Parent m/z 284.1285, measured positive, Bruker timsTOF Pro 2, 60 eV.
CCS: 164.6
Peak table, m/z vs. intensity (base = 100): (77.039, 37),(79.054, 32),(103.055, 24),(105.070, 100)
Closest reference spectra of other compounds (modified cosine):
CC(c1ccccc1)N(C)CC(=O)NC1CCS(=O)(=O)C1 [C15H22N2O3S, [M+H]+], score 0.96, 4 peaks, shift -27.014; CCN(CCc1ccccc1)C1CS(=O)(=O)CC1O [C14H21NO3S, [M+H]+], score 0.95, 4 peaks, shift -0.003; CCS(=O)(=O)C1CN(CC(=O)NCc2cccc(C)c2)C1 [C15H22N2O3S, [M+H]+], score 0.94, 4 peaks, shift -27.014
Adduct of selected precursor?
[M+H]+
MolecularFormula:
C17H17NO3
Exercise: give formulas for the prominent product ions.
105.070 C8H9+; 103.055 C8H7+; 79.054 C6H7+; 77.039 C6H5+
Please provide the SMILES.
Cc1cccc(COC(=O)c2cc3c([nH]c2=O)CCC3)c1
